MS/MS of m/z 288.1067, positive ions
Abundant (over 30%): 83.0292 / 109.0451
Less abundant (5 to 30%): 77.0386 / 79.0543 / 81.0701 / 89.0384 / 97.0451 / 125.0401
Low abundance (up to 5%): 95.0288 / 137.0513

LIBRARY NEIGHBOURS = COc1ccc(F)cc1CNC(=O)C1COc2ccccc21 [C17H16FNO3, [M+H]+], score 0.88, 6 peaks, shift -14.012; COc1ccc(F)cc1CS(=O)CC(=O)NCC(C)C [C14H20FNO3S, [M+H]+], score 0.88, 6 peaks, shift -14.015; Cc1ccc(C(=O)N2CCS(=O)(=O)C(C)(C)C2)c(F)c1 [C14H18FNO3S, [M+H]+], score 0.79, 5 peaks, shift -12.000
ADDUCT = [M+H]+
FORMULA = C13H18FNO3S
PRECURSOR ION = C13H19FNO3S+
GROUPS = sulfonamide; benzene ring; aryl fluoride
SMILES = Cc1ccc(S(=O)(=O)NCCC2CCCO2)c(F)c1
INSTRUMENT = Bruker timsTOF Pro 2
COLLISION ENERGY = 60 eV
CCS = 159.1
